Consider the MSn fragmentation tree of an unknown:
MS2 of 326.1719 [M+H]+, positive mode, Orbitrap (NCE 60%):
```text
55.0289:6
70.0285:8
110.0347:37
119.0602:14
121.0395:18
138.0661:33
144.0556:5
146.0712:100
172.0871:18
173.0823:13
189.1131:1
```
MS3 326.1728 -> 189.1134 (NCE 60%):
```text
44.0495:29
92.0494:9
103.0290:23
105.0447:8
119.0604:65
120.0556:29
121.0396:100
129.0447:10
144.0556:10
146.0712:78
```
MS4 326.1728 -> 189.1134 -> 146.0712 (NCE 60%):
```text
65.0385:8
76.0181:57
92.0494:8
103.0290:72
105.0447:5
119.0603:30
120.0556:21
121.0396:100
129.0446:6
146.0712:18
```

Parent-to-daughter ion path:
C16H20N7O+ -(C6H7N3O)-> C10H13N4+ -(C2H5N)-> C8H8N3+
formula: C16H19N7O
smiles: c1(NC(=O)N2CCN(c3ccc(C#N)cn3)CC2)cnn(CC)c1
